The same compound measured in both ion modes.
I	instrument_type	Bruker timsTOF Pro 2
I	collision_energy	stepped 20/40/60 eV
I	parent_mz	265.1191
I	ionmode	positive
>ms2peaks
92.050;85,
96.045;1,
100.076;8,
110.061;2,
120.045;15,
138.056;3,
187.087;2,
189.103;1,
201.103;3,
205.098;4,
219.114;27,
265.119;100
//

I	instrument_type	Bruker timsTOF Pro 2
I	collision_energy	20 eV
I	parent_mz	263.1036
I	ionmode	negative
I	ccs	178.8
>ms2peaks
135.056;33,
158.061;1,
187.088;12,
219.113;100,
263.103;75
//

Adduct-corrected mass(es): 264.1118 from 265.1191 as [M+H]+; 264.1109 from 263.1036 as [M-H]-.
1. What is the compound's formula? C13H16N2O4
2. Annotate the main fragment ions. from the [M-H]- precursor, 219.113 C12H15N2O2-; 187.088 C11H11N2O-; 135.056 C7H7N2O-
3. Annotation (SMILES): COC1(C(=O)O)CCN(C(=O)c2cccc(C)n2)C1
